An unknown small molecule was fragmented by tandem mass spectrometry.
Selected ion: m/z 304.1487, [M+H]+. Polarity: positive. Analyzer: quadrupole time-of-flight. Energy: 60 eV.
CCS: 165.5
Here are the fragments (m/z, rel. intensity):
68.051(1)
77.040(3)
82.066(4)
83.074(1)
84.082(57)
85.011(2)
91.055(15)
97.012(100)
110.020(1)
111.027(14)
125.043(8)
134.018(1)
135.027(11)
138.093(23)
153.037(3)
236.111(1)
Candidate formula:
C16H21N3OS
Molecular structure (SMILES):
O=C(CCCc1cccs1)N1CCCC1Cn1cccn1
Name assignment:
1-{2-[(1H-pyrazol-1-yl)methyl]pyrrolidin-1-yl}-4-(thiophen-2-yl)butan-1-one
